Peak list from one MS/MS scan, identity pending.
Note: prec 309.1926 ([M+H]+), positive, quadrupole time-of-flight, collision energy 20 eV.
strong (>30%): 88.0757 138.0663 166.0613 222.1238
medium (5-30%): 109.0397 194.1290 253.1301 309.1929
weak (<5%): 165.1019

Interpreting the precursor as [M+H]+ gives M = 309.1926 - 1.0073, i.e. 308.1853 Da.
14 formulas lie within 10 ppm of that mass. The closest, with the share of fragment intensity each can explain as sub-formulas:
C15H24N4O3 +1.6 ppm, 100%
C13H26F2N4S +2.3 ppm, 74%
C10H25ClN8O +4.3 ppm, 74%
C9H25N8O2P +4.9 ppm, 60%
C13H23F3N4O +9.5 ppm, 70%
m/z 138.0663 cannot arise from C13H26F2N4S, but from C15H24N4O3 it is readily C6H8N3O+.
Taking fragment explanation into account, C15H24N4O3 ranks highest (+1.6 ppm; RDBE 6).
Fragment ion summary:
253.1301 C11H17N4O3+, loss of butene (C4H8)
222.1238 C11H16N3O2+, loss of morpholine (C4H9NO)
194.1290 C10H16N3O+, loss of C5H9NO2
166.0613 C7H8N3O2+, loss of C8H17NO
165.1019 C9H13N2O+, loss of C6H12N2O2
138.0663 C6H8N3O+, loss of C9H17NO2
109.0397 C5H5N2O+, loss of C10H20N2O2
88.0757 C4H10NO+, loss of C11H15N3O2
Putative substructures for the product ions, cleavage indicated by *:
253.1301 *n1nc(C(=O)NCC(=O)N2CCOCC2)cc1C
222.1238 *C(=O)CNC(=O)c1cc(C)n(C(C)(C)C)n1
194.1290 *CNC(=O)c1cc(C)n(C(C)(C)C)n1
166.0613 *C(=O)CNC(=O)c1cc(C)n(*)n1
The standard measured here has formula C15H24N4O3 and structure Cc1cc(C(=O)NCC(=O)N2CCOCC2)nn1C(C)(C)C.
